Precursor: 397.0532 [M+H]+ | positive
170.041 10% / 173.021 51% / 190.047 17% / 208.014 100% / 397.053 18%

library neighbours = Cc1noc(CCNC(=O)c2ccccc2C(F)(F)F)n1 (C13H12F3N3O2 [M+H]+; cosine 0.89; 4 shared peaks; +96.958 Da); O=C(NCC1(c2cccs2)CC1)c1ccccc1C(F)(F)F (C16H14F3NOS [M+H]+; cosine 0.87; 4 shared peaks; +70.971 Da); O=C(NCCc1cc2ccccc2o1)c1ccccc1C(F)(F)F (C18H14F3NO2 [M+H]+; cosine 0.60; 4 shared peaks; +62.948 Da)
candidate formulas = C9H22ClN4O5PS2 (+0.4 ppm), C8H16Cl2F2N8O2S (-0.7 ppm), C12H4F4N10O2 (+1.1 ppm), C16H11ClF6N2O (-1.2 ppm), C11H15Cl2FN8OS (+2.2 ppm); 118 CHNOPSFCl formulas within 5 ppm
formula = C16H11ClF6N2O
precursor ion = C16H12ClF6N2O+
fragments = 208.014 C8H6ClF3N+, 190.047 C8H7F3NO+, 173.021 C8H4F3O+, 170.041 C8H6F2NO+
name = Fluopyram
smiles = O=C(NCCc1ncc(C(F)(F)F)cc1Cl)c1ccccc1C(F)(F)F
instrument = Orbitrap ID-X
collision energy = NCE 20
